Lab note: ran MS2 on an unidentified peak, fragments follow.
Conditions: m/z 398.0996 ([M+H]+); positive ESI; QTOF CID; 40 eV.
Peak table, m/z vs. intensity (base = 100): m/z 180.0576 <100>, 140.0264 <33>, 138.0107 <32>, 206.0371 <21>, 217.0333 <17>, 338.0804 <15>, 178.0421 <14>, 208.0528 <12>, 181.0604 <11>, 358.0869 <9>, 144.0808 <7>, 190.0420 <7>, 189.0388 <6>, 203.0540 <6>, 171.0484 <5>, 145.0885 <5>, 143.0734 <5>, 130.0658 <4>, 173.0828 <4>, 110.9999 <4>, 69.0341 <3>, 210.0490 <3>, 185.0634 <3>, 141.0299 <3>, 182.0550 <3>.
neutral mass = 397.0917
precursor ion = C17H16ClF3N5O+
fragments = 180.0576 C10H11ClN+, 140.0264 C7H7ClN+, 138.0107 C7H5ClN+
formula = C17H15ClF3N5O
rdbe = 11
groups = aniline nitrogen, benzene ring, pyrrolidine, pyrazole, trifluoromethyl, aryl chloride
smiles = Cn1cc(-c2noc(C3CCN(c4ccccc4Cl)C3)n2)c(C(F)(F)F)n1
